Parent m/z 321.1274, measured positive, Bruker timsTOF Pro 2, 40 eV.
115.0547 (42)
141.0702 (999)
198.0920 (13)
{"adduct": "[M+H]+", "formula": "C16H20N2O3S", "precursor_ion": "C16H21N2O3S+", "smiles": "CN(Cc1cccc2ccccc12)C(=O)NCCS(C)(=O)=O"}
